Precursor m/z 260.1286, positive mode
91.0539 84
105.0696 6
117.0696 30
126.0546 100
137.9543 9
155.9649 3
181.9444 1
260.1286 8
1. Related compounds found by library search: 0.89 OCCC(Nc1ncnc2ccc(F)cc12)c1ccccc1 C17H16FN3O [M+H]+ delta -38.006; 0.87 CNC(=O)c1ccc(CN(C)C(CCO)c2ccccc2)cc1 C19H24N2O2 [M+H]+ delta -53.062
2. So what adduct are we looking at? [M+H]+
3. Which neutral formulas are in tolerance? C7H19ClFN5O2 (+0.7 ppm), C8H17N7OS (-0.8 ppm), C10H20F3NOS (-1.7 ppm), C15H17NO3 (+1.9 ppm); 7 CHNOPSFCl formulas within 5 ppm
4. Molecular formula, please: C15H17NO3
5. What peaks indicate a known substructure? 91.0539 = benzyl/tropylium
6. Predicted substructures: alcohol, benzene ring, pyridine
7. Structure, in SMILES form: c1(=O)ccn(C(CO)Cc2ccccc2)c(C)c1O
8. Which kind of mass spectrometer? Orbitrap ID-X
9. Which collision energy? 30% (normalized)
